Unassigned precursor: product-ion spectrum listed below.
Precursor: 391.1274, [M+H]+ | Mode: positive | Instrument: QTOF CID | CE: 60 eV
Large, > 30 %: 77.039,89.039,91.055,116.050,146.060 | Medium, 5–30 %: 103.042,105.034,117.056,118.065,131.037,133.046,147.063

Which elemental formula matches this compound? C20H17F3N2O3. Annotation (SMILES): COc1cc(CNC(=O)C2Cc3ccccc3OC2C(F)(F)F)ccc1C#N.
